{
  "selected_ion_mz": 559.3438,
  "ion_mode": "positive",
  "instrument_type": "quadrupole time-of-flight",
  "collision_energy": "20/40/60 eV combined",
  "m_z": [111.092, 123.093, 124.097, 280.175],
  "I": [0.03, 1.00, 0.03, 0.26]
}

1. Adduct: [2M+H]+
2. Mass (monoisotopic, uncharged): 279.1695
3. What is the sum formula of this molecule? C13H21N5O2
4. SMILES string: Cc1nn(C)c(C)c1CNC(=O)CN1CCNCC1=O
